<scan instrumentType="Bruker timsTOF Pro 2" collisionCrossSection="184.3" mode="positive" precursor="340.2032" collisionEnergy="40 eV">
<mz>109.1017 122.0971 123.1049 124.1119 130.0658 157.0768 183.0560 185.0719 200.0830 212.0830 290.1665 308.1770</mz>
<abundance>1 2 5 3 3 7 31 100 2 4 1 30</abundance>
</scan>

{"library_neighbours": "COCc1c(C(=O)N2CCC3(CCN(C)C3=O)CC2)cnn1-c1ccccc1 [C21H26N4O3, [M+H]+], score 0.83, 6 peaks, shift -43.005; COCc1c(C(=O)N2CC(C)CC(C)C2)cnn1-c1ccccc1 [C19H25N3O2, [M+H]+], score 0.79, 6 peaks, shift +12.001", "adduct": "[M+H]+", "candidate_formulas": "C14H27F2N3O4 (-3.1 ppm), C20H25N3O2 (+3.7 ppm), C17H29ClF3N (+5.5 ppm); 27 CHNOPSFCl formulas within 10 ppm", "formula": "C20H25N3O2", "neutral_losses": "CH4O (methanol) to 308.1770", "groups": "amide; methoxy; benzene ring; piperidine; pyrazole", "smiles": "COCc1c(C(=O)N2CCCC3CCCC32)cnn1-c1ccccc1", "name": "5-(methoxymethyl)-4-{octahydro-1H-cyclopenta[b]pyridine-1-carbonyl}-1-phenyl-1H-pyrazole"}
